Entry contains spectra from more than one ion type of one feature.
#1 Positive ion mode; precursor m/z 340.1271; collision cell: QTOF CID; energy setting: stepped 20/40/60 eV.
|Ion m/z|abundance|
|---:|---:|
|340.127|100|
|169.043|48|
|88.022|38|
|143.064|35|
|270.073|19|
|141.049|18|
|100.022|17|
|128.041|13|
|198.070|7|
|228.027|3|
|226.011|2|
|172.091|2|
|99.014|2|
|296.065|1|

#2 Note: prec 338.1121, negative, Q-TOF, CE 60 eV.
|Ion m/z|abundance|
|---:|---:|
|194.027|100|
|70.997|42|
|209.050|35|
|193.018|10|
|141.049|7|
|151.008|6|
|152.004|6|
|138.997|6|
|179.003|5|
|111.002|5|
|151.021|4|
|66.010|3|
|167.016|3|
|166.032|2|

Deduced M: 339.1198 from 340.1271 as [M+H]+, 339.1194 from 338.1121 as [M-H]-.
Based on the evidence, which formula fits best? C14H21N5OS2. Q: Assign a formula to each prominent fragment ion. from the [M-H]- precursor, 141.049 C6H9N2S-; 138.997 C5H3N2OS-; 111.002 C4H3N2S-. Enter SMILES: CCC(CC)c1nnc(NC(=O)c2sc(N(C)C)nc2C)s1.
